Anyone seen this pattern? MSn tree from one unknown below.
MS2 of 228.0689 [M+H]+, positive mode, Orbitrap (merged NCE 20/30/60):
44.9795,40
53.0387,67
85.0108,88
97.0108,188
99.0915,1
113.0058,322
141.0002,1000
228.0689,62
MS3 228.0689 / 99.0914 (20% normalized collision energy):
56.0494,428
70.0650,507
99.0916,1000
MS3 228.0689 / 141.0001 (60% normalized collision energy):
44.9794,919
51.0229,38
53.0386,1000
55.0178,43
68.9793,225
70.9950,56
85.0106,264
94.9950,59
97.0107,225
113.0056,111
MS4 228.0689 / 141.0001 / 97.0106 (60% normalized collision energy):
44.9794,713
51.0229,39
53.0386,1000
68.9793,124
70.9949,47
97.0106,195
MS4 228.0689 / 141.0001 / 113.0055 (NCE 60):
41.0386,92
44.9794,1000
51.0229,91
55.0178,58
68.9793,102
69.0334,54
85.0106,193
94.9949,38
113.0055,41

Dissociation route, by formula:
C10H14NO3S+, minus C4H9NO gives C6H5O2S+, minus CO2 gives C5H5S+
C10H14NO3S+, minus C4H9NO gives C6H5O2S+, minus CO gives C5H5OS+
Give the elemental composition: C10H13NO3S. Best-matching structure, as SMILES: c1(CN2CCOCC2)ccc(C(=O)O)s1. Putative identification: 5-(morpholin-4-ylmethyl)thiophene-2-carboxylic acid.
